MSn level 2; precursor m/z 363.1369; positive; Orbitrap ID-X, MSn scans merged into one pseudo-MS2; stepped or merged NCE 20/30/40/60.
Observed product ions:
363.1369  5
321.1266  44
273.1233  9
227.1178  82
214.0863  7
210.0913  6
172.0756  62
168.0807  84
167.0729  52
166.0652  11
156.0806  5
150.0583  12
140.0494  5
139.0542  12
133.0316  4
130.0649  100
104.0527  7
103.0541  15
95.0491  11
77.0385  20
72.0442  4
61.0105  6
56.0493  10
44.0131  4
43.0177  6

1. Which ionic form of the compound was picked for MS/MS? [M+H]+
2. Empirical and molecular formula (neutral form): C18H22N2O4S
3. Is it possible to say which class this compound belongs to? Organic acids and derivatives > Carboxylic acids and derivatives > Amino acids, peptides, and analogues
4. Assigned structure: CSCCC(NC(=O)CCn1cc(C(C)=O)c2ccccc21)C(=O)O
